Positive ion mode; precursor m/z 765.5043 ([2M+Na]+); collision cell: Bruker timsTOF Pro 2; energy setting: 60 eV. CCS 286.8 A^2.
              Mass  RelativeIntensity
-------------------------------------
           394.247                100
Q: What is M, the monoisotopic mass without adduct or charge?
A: 371.2573
Q: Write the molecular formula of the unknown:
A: C22H33N3O2
Q: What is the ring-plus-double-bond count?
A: 8
